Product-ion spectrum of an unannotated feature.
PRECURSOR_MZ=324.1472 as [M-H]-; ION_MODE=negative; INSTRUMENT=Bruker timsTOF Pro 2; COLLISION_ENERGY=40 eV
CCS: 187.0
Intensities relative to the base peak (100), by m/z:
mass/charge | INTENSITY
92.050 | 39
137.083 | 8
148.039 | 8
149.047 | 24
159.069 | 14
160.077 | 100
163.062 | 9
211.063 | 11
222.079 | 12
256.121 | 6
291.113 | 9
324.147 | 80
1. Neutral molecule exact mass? 325.1539
2. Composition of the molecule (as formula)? C17H19N5O2
3. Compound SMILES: O=C(Nc1ccc(C(=O)Nc2cncnc2N(C)C)cc1)C1CC1
4. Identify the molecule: 4-cyclopropaneamido-N-[4-(dimethylamino)pyrimidin-5-yl]benzamide
